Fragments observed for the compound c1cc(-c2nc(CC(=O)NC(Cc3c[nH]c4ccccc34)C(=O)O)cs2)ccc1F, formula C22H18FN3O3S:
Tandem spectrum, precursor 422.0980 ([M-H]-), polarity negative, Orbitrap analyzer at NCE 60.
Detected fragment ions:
Abundant at m/z 74.0239 116.0496.
Less abundant at m/z 72.0083 142.0650 159.0916 203.0810.
Low abundance at m/z 41.9980 70.9954 186.0551.
